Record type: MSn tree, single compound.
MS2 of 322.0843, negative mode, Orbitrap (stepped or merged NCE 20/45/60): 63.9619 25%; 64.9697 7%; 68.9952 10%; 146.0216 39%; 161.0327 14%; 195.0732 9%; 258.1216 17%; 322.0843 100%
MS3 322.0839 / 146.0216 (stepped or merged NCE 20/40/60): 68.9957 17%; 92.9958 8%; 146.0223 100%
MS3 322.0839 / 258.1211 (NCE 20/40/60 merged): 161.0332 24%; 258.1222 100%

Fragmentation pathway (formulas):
C12H15F3N3O2S-, minus C6H12N2O2S gives C6H3F3N-
Question: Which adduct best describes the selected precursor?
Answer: [M-H]-
Question: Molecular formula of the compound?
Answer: C12H16F3N3O2S
Question: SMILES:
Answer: CN1CCC(NS(=O)(=O)c2cccnc2C(F)(F)F)CC1
